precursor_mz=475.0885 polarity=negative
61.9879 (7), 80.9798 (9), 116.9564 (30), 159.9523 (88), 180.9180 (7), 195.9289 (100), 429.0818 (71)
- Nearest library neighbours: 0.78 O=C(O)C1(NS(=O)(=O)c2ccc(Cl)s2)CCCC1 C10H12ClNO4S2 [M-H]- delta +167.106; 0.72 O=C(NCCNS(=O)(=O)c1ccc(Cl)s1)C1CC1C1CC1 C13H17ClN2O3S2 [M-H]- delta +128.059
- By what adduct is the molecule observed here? [M+HCOO]-
- Candidate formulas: C24H21Cl2FO2 (+0.1 ppm), C17H23ClN4O3S2 (+0.7 ppm), C18H15F5N4OS (+3.8 ppm), C11H20Cl2N8O6 (+4.7 ppm); 161 CHNOPSFCl formulas within 5 ppm
- Which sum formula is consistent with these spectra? C17H23ClN4O3S2
- Which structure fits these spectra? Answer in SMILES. C1CN(S(=O)(=O)c2ccc(Cl)s2)CCC1C(=O)Nc1cc(C)nn1C(C)C
- MS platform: Orbitrap ID-X
- Which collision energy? merged NCE 15/20/60
